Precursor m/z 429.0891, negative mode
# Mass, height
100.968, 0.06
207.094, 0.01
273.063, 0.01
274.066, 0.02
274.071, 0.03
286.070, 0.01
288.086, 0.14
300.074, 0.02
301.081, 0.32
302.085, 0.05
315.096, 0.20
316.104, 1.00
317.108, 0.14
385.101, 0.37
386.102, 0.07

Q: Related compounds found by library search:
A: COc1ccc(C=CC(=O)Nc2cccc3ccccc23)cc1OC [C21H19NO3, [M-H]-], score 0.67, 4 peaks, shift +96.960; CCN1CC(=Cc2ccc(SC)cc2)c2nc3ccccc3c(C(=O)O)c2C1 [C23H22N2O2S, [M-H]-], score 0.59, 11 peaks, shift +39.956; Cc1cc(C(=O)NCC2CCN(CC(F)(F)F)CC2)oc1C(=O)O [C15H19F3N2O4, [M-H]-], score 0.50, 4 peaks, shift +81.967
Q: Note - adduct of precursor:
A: [M-H]-
Q: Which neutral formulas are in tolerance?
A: C22H17F3N2O2S (+0.2 ppm), C21H19ClF4O3 (+1.1 ppm), C21H15N6O3P (+4.8 ppm), C14H24ClF4O6P (+6.7 ppm); 311 CHNOPSFCl formulas within 10 ppm
Q: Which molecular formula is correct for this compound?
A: C22H17F3N2O2S
Q: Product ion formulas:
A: 385.101 C21H16F3N2S-, 316.104 C20H16N2S-, 315.096 C20H15N2S-, 100.968 CF3S-
Q: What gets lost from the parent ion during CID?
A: CO2 (carbon dioxide) to 385.101
Q: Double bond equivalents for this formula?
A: 14
Q: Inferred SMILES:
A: C(=C1CN(C)Cc2c1nc1ccccc1c2C(=O)O)c1ccc(SC(F)(F)F)cc1
Q: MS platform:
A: Bruker timsTOF Pro 2
Q: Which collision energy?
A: 40 eV
Q: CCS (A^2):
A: 208.2
